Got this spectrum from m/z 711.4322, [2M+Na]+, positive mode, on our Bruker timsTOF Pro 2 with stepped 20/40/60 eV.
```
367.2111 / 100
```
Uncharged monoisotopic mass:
344.2212
Which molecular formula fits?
C19H28N4O2
